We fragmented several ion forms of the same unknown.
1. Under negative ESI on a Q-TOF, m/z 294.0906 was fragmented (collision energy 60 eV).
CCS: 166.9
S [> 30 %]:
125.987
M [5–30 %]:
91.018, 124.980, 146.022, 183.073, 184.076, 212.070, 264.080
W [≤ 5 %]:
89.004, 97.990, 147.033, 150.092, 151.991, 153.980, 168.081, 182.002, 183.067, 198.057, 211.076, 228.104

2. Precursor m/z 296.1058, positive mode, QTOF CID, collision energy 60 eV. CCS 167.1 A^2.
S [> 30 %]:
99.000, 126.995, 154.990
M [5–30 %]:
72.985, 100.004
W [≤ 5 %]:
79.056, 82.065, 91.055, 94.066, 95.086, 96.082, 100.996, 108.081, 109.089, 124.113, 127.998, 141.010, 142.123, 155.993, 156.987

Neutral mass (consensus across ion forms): 295.0979 from 294.0906 as [M-H]-, 295.0985 from 296.1058 as [M+H]+
Proposed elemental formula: C15H18ClNO3. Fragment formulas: from the [M-H]- precursor, 264.080 C14H15ClNO2-; 212.070 C13H10NO2-; 184.076 C12H10NO-; 125.987 C6H3ClO-; 124.980 C6H2ClO-. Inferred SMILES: CC1(C)CN(C(=O)c2ccc(Cl)cc2O)C2COCC21. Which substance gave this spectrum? rac-2-[(3aR,6aS)-3,3-dimethyl-hexahydro-1H-furo[3,4-b]pyrrole-1-carbonyl]-5-chlorophenol.
